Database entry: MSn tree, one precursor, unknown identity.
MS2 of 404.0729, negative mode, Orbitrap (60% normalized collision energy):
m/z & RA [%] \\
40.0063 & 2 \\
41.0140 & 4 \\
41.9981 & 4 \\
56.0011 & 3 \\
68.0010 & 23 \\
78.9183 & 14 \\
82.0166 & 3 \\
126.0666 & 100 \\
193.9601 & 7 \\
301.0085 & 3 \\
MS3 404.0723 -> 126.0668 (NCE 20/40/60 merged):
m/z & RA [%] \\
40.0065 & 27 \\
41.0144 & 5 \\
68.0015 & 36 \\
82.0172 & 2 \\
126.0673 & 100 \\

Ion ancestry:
C17H19BrN5O2- -(C12H11BrN2O)-> C5H8N3O-
ADDUCT	[M-H]-
FORMULA	C17H20BrN5O2
SMILES	c1(Br)ccc2cc(C(=O)NC(C)(C)c3noc(CN(C)C)n3)[nH]c2c1
NAME	6-bromo-N-(2-{5-[(dimethylamino)methyl]-1,2,4-oxadiazol-3-yl}propan-2-yl)-1H-indole-2-carboxamide
